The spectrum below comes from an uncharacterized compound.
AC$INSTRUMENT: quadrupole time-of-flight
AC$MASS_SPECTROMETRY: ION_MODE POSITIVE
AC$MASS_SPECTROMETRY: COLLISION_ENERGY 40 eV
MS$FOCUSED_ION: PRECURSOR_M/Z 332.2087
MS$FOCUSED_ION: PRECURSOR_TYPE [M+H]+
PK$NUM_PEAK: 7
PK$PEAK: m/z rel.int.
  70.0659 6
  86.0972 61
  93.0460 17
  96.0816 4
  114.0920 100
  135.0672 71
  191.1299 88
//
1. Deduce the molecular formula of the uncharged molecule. C17H25N5O2
2. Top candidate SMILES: CC1CN(C)CC(c2nc(-c3ccc(NC(C)(C)C)cn3)no2)O1
